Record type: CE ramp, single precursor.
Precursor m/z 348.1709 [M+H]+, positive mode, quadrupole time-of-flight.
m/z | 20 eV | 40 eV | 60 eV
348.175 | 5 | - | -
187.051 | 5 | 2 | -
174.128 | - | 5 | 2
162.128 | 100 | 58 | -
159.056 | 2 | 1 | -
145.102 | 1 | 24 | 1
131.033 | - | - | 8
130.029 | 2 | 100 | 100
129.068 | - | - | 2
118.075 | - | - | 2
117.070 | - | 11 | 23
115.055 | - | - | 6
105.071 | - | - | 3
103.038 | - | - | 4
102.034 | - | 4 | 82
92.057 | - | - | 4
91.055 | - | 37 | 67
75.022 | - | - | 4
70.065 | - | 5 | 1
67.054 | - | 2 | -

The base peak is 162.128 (C11H16N+) when the collision energy is low and 130.029 (C8H4NO+) when it is high.
fragments	162.128 C11H16N+, 145.102 C11H13+, 130.029 C8H4NO+, 117.070 C9H9+, 102.034 C7H4N+, 91.055 C7H7+
formula	C21H21N3O2
smiles	N#Cc1ccc(C(=O)NCC(=O)N2CCCC2Cc2ccccc2)cc1
